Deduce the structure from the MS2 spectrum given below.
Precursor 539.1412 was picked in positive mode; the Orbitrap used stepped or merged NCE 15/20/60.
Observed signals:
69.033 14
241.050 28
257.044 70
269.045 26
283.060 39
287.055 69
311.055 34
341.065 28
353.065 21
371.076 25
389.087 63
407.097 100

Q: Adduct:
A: [M+H]+
Q: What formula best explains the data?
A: C24H26O14
Q: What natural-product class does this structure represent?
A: Shikimates and Phenylpropanoids; Xanthones
Q: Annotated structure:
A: o1c2ccc(O)cc2c(=O)c2c(O)c(C3OC(CO)C(O)C(O)C3OC3OCC(O)(CO)C3O)c(O)cc12
Q: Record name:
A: Sibiricaxanthone B
Q: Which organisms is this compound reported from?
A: Polygala sibirica, Polygala tenuifolia
